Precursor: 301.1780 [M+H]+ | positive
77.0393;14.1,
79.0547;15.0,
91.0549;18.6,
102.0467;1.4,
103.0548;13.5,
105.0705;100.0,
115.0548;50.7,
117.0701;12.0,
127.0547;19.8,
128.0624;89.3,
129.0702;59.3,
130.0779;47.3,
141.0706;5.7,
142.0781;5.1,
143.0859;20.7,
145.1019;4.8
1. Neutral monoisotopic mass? 300.1699
2. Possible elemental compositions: C15H20N6O (+2.9 ppm), C11H25FN2O6 (+3.5 ppm), C19H24O3 (-6.1 ppm), C17H29ClS (+9.6 ppm), C16H25FO4 (-9.9 ppm); 22 CHNOPSFCl formulas within 10 ppm
3. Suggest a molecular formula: C15H20N6O
4. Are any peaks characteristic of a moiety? 91.0549 = benzyl/tropylium; 77.0393 = phenyl
5. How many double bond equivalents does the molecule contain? 9
6. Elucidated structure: Cc1ccc(CC2CN(C(=O)NCc3nnn(C)n3)C2)cc1
7. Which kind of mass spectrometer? Bruker timsTOF Pro 2
8. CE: 60 eV
9. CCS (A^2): 172.2
